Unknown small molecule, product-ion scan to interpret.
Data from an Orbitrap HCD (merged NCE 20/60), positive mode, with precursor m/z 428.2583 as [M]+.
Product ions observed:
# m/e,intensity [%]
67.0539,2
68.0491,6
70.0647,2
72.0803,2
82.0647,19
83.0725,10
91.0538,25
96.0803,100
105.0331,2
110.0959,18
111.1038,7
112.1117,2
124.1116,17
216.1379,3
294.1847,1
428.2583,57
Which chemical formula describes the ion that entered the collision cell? C29H34NO2+
Calculated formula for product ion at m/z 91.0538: C7H7+
Assign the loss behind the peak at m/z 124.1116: C21H20O2
What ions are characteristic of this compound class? 91.0538 = benzyl/tropylium
Which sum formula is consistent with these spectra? C29H34NO2+
Functional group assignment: alcohol, quaternary ammonium, benzene ring, piperidine
Can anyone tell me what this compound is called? Umeclidinium
Annotation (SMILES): OC(c1ccccc1)(c1ccccc1)C12CC[N+](CCOCc3ccccc3)(CC1)CC2
